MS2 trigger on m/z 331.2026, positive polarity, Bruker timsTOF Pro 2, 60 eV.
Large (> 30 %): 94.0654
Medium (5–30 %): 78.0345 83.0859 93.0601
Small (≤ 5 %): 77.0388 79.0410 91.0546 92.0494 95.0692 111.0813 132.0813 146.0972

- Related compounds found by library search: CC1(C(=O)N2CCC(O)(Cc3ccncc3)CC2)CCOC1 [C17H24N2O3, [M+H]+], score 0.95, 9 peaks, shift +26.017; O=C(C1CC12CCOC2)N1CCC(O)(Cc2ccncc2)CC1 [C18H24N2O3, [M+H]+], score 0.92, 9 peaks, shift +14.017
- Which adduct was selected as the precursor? [M+H]+
- Mass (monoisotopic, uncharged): 330.1943
- Which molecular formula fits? C19H26N2O3
- Note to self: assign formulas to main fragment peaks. 146.0972 C10H12N+, 94.0654 C6H8N+, 83.0859 C6H11+, 78.0345 C5H4N+, 77.0388 C6H5+
- Groups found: amide, alcohol, pyridine, piperidine
- Translate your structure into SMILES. O=C(N1CCC(O)(Cc2ccncc2)CC1)C12CCCC1OCC2
- Structure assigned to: rac-1-[(3aR,6aS)-hexahydro-2H-cyclopenta[b]furan-3a-carbonyl]-4-[(pyridin-4-yl)methyl]piperidin-4-ol
